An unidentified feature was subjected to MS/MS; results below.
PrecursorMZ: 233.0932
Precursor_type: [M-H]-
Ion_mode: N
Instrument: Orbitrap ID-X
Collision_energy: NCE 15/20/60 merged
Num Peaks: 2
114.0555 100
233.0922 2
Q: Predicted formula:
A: C12H14N2O3
Q: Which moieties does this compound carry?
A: carboxylic acid, urea, benzene ring, pyrrolidine
Q: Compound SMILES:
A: O=C(O)C1CCCN1C(=O)Nc1ccccc1
Q: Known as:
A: 1-(Phenylcarbamoyl)proline
